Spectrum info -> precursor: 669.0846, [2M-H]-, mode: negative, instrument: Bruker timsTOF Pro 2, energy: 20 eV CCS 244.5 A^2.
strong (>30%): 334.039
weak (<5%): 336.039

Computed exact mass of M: 335.0464. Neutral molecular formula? C15H13NO6S.
